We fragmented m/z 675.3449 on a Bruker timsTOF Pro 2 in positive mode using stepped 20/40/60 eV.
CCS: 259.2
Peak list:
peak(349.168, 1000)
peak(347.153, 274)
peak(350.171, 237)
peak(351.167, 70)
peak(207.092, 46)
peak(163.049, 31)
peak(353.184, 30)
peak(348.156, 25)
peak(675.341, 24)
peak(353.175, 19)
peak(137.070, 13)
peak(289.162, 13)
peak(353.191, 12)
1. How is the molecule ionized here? [2M+Na]+
2. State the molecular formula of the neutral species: C15H26N4O2S
3. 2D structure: CC1CCN(c2nnc(SCCO)n2CC2CCCO2)CC1
